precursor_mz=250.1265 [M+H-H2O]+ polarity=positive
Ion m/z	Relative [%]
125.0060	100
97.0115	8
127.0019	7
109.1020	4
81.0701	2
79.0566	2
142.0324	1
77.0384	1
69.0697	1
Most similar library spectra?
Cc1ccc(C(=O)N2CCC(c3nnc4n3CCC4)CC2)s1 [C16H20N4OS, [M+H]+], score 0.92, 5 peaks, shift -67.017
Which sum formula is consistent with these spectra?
C14H21NO2S
Can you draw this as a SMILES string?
Cc1ccc(C(=O)NC2CC(C)(C)OC2(C)C)s1
MS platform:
Bruker timsTOF Pro 2
Energy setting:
40 eV
Collision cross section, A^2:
157.6
